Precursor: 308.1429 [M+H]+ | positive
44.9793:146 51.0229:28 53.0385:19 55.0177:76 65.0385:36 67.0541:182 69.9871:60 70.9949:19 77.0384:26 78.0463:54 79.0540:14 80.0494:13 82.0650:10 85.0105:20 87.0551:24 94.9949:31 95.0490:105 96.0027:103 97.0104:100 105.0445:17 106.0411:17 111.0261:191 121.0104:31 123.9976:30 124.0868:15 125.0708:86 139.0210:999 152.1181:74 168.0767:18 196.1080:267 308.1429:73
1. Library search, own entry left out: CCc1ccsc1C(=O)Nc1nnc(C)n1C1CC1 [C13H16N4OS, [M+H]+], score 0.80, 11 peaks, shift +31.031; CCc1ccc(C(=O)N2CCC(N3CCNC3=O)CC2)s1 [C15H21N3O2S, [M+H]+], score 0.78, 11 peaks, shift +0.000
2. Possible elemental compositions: C15H21N3O2S (+0.6 ppm), C13H23FNO4P (+2.4 ppm), C12H19F2N3O4 (+4.1 ppm); 15 CHNOPSFCl formulas within 5 ppm
3. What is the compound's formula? C15H21N3O2S
4. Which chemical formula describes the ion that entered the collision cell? C15H22N3O2S+
5. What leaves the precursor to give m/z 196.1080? C6H8S
6. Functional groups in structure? amide; urea; piperidine; thiophene
7. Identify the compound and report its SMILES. CCc1ccsc1C(=O)N1CCC(N2CCNC2=O)CC1
8. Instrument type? Orbitrap ID-X, MSn scans merged into one pseudo-MS2
9. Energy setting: merged NCE 20/30/40/60
